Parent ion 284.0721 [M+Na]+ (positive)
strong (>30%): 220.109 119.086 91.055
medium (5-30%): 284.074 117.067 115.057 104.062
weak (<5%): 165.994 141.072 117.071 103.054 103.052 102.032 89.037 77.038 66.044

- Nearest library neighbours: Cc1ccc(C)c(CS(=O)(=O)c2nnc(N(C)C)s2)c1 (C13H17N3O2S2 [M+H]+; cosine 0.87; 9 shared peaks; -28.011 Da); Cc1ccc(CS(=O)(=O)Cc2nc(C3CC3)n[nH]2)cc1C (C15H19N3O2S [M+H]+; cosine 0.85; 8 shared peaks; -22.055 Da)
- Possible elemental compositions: C14H15NO2S (+2.0 ppm), C10H15NO7 (-7.6 ppm), C7H12FN7OS (+7.9 ppm); 20 CHNOPSFCl formulas within 10 ppm
- Molecular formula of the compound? C14H15NO2S
- Best-matching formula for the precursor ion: C14H15NNaO2S+
- Interpreted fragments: 119.086 C9H11+; 117.071 C9H9+; 104.062 C8H8+; 103.054 C8H7+; 91.055 C7H7+
- Fingerprint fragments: 91.055 = benzyl/tropylium, 77.038 = phenyl
- RDBE: 8
- Elucidated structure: Cc1ccc(C)c(CS(=O)(=O)c2ccccn2)c1
- Chemical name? 2-[(2,5-dimethylphenyl)methanesulfonyl]pyridine
- Instrument: Bruker timsTOF Pro 2
- Energy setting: stepped 20/40/60 eV
- CCS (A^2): 157.9
